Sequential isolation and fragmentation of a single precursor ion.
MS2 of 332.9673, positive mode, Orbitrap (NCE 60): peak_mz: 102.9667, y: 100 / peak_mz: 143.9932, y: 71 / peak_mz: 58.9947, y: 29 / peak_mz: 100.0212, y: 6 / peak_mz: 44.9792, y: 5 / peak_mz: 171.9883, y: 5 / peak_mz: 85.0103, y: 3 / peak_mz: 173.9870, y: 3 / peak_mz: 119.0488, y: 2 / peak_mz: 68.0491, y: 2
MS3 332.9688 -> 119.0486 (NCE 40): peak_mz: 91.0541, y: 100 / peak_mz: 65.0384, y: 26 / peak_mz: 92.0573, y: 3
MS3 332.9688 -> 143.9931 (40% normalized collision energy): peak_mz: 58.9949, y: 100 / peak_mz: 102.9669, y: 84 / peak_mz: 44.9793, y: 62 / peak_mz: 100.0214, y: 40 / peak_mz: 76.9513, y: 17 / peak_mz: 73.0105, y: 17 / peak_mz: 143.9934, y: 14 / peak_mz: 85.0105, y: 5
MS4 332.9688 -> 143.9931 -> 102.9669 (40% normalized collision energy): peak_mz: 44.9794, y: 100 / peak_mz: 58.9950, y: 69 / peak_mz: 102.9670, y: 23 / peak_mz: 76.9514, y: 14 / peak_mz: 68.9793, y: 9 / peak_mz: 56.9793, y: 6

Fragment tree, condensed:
C12H11Cl2N2OS2+ -(C7H5Cl2NO)-> C5H6NS2+ -(C2H3N)-> C3H3S2+
Selected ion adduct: [M+H]+
Write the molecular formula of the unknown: C12H10Cl2N2OS2
Canonical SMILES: Clc1cccc(Cl)c1NC(=O)CSc1nc(C)cs1
